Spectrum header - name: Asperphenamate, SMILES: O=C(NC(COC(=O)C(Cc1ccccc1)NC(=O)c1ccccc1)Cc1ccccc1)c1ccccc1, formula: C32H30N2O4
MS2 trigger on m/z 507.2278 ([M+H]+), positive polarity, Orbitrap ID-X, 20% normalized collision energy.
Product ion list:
105.034 3% "C7H5O+"
134.096 2% "C9H12N+"
224.107 19% "C15H14NO+"
238.123 100% "C16H16NO+"
252.102 11% "C16H14NO2+"
256.133 57% "C16H18NO2+"
